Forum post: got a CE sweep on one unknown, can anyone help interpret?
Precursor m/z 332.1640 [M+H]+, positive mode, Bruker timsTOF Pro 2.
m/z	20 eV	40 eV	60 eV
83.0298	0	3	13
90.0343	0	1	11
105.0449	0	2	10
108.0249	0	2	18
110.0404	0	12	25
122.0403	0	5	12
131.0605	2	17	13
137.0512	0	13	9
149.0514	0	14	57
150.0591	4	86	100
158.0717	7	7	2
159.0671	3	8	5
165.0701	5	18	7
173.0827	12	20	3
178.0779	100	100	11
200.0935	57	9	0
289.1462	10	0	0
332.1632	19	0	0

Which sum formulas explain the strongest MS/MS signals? 178.0779 C9H9FN3+; 122.0403 C7H5FN+; 110.0404 C6H5FN+; 108.0249 C6H3FN+; 105.0449 C6H5N2+; 90.0343 C6H4N+. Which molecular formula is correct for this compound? C15H18FN7O. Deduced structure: CCCCc1nc(CNc2ccc(F)c(-n3nnnc3C)c2)no1.
